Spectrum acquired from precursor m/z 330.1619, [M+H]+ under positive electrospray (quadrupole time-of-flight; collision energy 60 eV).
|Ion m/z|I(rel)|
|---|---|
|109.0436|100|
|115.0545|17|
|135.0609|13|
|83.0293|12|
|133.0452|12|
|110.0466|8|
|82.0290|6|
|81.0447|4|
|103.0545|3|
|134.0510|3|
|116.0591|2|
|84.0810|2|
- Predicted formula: C18H20FN3O2
- What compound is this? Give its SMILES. COc1nccc(C(=O)N2CCCCC2Cc2ccccc2F)n1
